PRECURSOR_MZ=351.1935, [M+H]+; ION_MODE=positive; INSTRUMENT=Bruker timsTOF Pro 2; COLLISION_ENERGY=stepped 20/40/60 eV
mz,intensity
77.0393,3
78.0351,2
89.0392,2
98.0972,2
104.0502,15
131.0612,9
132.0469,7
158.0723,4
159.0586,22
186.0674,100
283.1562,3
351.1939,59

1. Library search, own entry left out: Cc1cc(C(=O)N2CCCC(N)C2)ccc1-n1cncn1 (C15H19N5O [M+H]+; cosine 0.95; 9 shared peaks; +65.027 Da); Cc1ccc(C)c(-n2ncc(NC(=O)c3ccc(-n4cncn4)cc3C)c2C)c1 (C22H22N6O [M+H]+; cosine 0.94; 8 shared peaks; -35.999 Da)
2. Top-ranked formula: C19H22N6O
3. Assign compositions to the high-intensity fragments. 186.0674 C10H8N3O+; 158.0723 C9H8N3+; 132.0469 C8H6NO+; 131.0612 C8H7N2+; 104.0502 C7H6N+
4. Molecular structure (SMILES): Cc1cc(C(=O)N2CCC(Cn3cccn3)CC2)ccc1-n1cncn1
